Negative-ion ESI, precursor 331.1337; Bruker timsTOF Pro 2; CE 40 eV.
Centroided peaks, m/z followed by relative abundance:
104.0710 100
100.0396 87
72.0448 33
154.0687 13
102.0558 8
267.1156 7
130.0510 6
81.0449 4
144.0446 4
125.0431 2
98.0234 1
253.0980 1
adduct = [M+HCOO]-
neutral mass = 286.1351
precursor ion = C14H23N2O5S-
fragments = 104.0710 C4H10NO2-, 100.0396 C4H6NO2-, 72.0448 C3H6NO-
formula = C13H22N2O3S
rdbe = 4
groups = alcohol; urea; thiophene
smiles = CC(CNC(=O)NC(C)(CO)CO)Cc1cccs1
name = 3-(1,3-dihydroxy-2-methylpropan-2-yl)-1-[2-methyl-3-(thiophen-2-yl)propyl]urea
